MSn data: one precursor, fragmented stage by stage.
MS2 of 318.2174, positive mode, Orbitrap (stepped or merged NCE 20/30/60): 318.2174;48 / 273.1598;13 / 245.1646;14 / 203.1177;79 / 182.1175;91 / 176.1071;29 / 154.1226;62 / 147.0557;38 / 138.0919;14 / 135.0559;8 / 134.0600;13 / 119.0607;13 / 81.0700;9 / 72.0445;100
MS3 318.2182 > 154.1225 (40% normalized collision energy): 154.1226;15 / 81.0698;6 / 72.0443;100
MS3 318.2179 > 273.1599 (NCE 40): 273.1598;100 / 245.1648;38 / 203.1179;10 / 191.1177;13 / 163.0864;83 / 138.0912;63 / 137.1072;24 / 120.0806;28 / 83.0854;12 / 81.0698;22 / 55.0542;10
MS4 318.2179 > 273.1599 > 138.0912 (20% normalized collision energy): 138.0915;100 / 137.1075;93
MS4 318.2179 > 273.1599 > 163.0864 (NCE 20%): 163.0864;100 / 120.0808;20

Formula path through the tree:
C18H28N3O2+ -(C9H12N2O)-> C9H16NO+
C18H28N3O2+ -(C2H7N)-> C16H21N2O2+ -(C8H9NO)-> C8H12NO+
C18H28N3O2+ -(C2H7N)-> C16H21N2O2+ -(C7H10O)-> C9H11N2O+
1. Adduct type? [M+H]+
2. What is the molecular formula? C18H27N3O2
3. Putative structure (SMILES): CC(C)c1cncc(NC(=O)C2CCC(C(=O)N(C)C)CC2)c1
